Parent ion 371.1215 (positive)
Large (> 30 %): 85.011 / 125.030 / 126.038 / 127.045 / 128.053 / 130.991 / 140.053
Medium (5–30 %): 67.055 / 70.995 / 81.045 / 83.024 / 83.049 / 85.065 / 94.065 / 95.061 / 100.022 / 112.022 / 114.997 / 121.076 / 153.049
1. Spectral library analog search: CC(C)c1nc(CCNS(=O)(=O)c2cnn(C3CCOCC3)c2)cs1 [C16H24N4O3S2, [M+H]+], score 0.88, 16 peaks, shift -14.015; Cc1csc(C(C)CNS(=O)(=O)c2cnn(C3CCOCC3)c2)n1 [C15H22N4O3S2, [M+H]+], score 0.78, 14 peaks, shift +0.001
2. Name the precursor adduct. [M+H]+
3. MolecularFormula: C15H22N4O3S2
4. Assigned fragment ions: 140.053 C7H10NS+; 130.991 C3H3N2O2S+; 127.045 C6H9NS+
5. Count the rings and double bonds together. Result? 7
6. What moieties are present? sulfonamide; pyrazole; thiazole
7. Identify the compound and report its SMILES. CCc1nc(CCNS(=O)(=O)c2cnn(C3CCOCC3)c2)cs1
8. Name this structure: N-[2-(2-ethyl-1,3-thiazol-4-yl)ethyl]-1-(oxan-4-yl)-1H-pyrazole-4-sulfonamide
9. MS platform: Bruker timsTOF Pro 2
10. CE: 60 eV
11. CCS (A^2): 189.9
